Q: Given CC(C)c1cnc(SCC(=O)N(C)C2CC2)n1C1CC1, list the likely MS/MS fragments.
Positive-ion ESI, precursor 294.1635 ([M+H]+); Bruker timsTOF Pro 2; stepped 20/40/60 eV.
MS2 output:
80.050 3 C5H6N+
83.991 9 C3H2NS+
92.050 12 C6H6N+
112.022 3 C5H6NS+
126.038 4 C6H8NS+
133.077 2 C8H9N2+
139.033 7 C6H7N2S+
148.099 2 C9H12N2+
149.108 2 C9H13N2+
153.049 17 C7H9N2S+
154.069 2
161.108 6
167.029 3
167.064 3 C8H11N2S+
181.080 14 C9H13N2S+
195.096 8 C10H15N2S+
223.091 100 C11H15N2OS+
225.087 6
294.164 32 C15H24N3OS+
Ion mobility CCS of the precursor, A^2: 170.8
